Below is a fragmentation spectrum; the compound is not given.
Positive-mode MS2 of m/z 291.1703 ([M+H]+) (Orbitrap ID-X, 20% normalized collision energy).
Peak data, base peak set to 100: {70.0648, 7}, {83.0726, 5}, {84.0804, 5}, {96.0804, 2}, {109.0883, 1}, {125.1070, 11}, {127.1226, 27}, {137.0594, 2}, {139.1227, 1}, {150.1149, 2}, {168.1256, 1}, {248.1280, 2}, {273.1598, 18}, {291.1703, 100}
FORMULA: C16H22N2O3
SMILES: COc1ccc(OCC(=O)N2CCN3CCCC3C2)cc1
